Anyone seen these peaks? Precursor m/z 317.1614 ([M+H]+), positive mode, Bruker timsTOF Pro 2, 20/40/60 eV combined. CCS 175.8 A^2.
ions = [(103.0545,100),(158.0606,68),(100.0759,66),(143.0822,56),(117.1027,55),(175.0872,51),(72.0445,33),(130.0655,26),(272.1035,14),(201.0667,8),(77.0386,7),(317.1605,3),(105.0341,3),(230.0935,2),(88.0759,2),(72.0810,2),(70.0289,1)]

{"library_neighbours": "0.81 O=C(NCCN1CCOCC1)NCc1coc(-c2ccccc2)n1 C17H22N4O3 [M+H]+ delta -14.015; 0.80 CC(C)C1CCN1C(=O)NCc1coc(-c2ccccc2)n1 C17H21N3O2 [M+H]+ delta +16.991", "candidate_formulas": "C16H20N4O3 (+1.8 ppm), C15H24O7 (+6.1 ppm), C16H23ClF2N2 (+7.4 ppm), C14H19F3N4O (+9.6 ppm); 36 CHNOPSFCl formulas within 10 ppm", "formula": "C16H20N4O3", "smiles": "CN(C)C(=O)CCNC(=O)NCc1coc(-c2ccccc2)n1"}
